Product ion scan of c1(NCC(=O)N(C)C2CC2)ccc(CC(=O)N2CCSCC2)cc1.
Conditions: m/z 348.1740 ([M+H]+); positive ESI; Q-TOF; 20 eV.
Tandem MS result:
72.081 [4] C4H10N+
104.053 [4] C4H10NS+
217.134 [59] C13H17N2O+
245.130 [14] C14H17N2O2+
249.106 [100] C13H17N2OS+
348.175 [64] C18H26N3O2S+
